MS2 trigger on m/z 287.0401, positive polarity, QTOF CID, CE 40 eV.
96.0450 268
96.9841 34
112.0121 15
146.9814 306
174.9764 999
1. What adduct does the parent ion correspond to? [M+H]+
2. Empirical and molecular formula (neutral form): C12H9ClF2N2O2
3. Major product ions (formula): 174.9764 C7H2ClF2O+; 146.9814 C6H2ClF2+
4. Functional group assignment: amide; benzene ring; aryl fluoride; aryl chloride
5. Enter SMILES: Cc1cnc(CNC(=O)c2cc(F)c(F)cc2Cl)o1
